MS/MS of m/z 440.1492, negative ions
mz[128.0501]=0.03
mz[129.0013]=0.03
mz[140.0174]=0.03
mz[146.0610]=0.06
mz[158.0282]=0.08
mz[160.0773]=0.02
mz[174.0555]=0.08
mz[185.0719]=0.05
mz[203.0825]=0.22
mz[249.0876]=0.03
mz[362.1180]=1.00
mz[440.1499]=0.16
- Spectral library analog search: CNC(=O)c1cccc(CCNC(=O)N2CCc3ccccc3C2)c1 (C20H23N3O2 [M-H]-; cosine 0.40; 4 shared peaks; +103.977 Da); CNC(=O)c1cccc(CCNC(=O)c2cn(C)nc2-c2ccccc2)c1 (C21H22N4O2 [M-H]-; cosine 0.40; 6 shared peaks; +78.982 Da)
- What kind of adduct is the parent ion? [M+HCOO]-
- Neutral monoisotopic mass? 395.1515
- Assigned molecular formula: C18H25N3O5S
- Write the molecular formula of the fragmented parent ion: C19H26N3O7S-
- Assign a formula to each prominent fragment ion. 362.1180 C17H20N3O4S-; 203.0825 C11H11N2O2-; 158.0282 C6H8NO2S-
- Structure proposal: CNC(=O)c1cccc(CCNC(=O)N2CC3C(OC)CS(=O)(=O)C3C2)c1
- MS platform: Bruker timsTOF Pro 2
- Collision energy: 20/40/60 eV combined
- Collision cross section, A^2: 191.9
